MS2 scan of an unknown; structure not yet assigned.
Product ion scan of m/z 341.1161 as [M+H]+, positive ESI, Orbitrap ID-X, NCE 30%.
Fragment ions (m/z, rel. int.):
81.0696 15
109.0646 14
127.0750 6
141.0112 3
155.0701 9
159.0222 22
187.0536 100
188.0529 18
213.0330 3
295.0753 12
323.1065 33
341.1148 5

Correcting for [M+H]+, the parent compound comes out at 341.1161 - 1.0073 = 340.1088 Da.
A 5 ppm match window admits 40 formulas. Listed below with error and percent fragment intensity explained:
C14H22ClFO6 -0.2 ppm, 92%
C13H22FO7P +0.3 ppm, 92%
C13H22F2N2O2S2 -0.7 ppm, 92%
C15H20N2O5S -1.4 ppm, 100%
Selected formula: C15H20N2O5S (error -1.4 ppm, RDBE 7).
Product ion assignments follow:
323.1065 C15H19N2O4S+, loss of water (H2O)
295.0753 C13H15N2O4S+, loss of ethanol (C2H6O)
187.0536 C7H11N2O2S+, loss of C8H10O3
159.0222 C5H7N2O2S+, loss of C10H14O3
155.0701 C8H11O3+, loss of C7H10N2O2S
109.0646 C7H9O+, loss of C8H12N2O4S
81.0696 C6H9+, loss of C9H12N2O5S
Record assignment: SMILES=CCOC(=O)c1sc(NC(=O)C2CCCCC2C(=O)O)nc1C; formula=C15H20N2O5S
